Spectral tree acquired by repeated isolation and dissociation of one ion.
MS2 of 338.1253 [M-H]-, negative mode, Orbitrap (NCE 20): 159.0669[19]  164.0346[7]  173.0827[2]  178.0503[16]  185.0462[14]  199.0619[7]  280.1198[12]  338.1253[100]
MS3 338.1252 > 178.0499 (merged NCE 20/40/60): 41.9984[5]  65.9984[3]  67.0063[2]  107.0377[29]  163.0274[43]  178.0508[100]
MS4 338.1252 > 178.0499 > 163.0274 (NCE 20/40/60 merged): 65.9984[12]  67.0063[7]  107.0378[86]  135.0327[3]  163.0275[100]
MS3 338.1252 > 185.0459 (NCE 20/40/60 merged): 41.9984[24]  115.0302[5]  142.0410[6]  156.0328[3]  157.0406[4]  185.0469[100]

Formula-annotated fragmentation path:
C17H16N5O3- -(C8H8N4)-> C9H8NO3- -(CH3)-> C8H5NO3-
C17H16N5O3- -(C8H11NO2)-> C9H5N4O-
FORMULA: C17H17N5O3
SMILES: COc1cn(CC(=O)Nc2cccc(-c3ncn[nH]3)c2)c(C)cc1=O
